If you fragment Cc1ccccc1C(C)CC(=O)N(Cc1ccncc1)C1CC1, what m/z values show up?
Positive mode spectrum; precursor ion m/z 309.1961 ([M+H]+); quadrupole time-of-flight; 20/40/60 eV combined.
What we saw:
[
(309.1969 | 999)
(93.0574 | 415)
(119.0859 | 318)
(149.1079 | 165)
(106.0653 | 121)
(91.0542 | 82)
(92.0502 | 66)
]
CCS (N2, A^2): 172.6
